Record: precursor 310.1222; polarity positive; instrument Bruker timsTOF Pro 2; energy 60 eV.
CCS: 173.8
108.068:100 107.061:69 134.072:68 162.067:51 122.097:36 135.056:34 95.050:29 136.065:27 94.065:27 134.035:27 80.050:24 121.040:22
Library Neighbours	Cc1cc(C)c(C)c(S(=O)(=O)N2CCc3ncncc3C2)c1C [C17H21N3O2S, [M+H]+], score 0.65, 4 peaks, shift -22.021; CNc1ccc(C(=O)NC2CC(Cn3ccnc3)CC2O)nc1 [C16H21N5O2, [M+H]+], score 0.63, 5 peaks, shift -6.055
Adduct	[M+H]+
Neutral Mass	309.1147
Candidate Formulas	C14H19N3O3S (+0.7 ppm), C13H21ClFNO4 (+2.0 ppm), C14H17ClFN5 (-2.4 ppm); 39 CHNOPSFCl formulas within 10 ppm
Formula	C14H19N3O3S
Precursor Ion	C14H20N3O3S+
Rdbe	7
Smiles	O=S(C)(=O)C1(C(=O)Nc2cnc(C3CC3)nc2)CCCC1
